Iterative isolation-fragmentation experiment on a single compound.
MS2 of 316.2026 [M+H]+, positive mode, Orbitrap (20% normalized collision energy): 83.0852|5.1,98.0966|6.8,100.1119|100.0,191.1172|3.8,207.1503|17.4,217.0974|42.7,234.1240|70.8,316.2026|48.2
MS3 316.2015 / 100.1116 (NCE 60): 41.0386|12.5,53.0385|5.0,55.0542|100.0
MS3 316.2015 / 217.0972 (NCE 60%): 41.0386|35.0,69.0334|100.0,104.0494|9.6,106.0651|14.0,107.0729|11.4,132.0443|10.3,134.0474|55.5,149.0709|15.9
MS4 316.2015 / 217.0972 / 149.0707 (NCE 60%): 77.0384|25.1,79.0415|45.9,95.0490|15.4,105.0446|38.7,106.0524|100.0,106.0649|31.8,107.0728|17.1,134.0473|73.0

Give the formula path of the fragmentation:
C18H26N3O2+, minus C12H12N2O2 gives C6H14N+
C18H26N3O2+, minus C6H13N gives C12H13N2O2+, minus C4H4O gives C8H9N2O+
- Which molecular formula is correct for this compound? C18H25N3O2
- SMILES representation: Cc1ccc(NC(=O)NC2CCCCC2)cc1NC(=O)C1CC1
